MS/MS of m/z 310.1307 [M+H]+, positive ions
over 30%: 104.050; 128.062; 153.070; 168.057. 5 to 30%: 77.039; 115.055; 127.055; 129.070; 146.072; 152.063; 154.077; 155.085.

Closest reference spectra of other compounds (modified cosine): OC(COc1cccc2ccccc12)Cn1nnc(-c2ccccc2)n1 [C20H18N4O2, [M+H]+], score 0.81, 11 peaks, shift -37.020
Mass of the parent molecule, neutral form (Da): 309.1226
Best-fit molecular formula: C16H15N5O2
Key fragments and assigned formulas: 155.085 C12H11+; 154.077 C12H10+; 153.070 C12H9+; 152.063 C12H8+; 104.050 C7H6N+; 77.039 C6H5+
Mass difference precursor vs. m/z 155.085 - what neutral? C4H5N5O2
Identify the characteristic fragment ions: 77.039 = phenyl
Suggested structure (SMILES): Cc1cccc(Oc2ccc(NC(=O)Cn3cnnn3)cc2)c1
Which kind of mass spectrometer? Bruker timsTOF Pro 2
Which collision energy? 60 eV
CCS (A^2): 187.2
